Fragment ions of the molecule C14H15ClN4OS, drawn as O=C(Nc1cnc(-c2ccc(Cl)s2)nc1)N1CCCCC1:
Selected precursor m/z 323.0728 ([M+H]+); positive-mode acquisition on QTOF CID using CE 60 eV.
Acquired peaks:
-----
78.9410, 3.5%
93.0092, 5.4%
120.0200, 4.0%
120.9989, 13.7%
130.0408, 5.3%
147.0023, 6.7%
148.0098, 88.5%
155.9678, 5.6%
158.0357, 12.6%
159.0436, 43.5%
174.0127, 5.8%
175.0200, 3.7%
182.9787, 5.2%
193.0051, 4.2%
194.0131, 10.5%
202.0074, 30.9%
203.0154, 100.0%
206.0124, 9.7%
210.9737, 4.7%
237.9844, 43.3%
-----
Collision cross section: 179.2
